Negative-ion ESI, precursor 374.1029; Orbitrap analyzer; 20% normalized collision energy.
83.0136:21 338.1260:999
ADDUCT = [M+Cl]-
FORMULA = C17H17N5O3
PRECURSOR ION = C17H17ClN5O3-
FRAGMENTS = 338.1260 C17H16N5O3-
SMILES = COc1cn(CC(=O)Nc2cccc(-c3ncn[nH]3)c2)c(C)cc1=O
